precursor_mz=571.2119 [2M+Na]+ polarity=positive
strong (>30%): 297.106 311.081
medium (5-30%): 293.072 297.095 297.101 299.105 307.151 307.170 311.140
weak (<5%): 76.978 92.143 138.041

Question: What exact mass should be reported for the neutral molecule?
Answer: 274.1100
Question: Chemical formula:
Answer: C10H18N4O3S
Question: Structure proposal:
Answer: O=C(CS(=O)(=O)c1nnc(CC)[nH]1)N(CC)CC
Question: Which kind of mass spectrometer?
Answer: Bruker timsTOF Pro 2
Question: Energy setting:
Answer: stepped 20/40/60 eV
Question: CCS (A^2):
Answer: 277.0
